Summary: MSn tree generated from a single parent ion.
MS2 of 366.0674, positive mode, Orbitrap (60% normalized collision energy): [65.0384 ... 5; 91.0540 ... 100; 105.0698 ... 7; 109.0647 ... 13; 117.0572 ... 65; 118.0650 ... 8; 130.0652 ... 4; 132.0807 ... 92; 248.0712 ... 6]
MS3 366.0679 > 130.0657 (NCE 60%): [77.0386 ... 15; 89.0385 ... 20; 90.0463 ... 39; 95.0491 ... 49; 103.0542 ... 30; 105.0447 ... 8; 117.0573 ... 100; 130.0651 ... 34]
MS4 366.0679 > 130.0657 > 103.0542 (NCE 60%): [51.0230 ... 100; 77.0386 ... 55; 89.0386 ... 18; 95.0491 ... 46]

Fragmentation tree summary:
C16H17ClN3O3S+ -(C7H9ClN2O3S)-> C9H8N+ -(CHN)-> C8H7+
{"adduct": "[M+H]+", "formula": "C16H16ClN3O3S", "smiles": "CC1Cc2ccccc2N1NC(=O)c1ccc(Cl)c(S(N)(=O)=O)c1", "name": "Indapamide"}
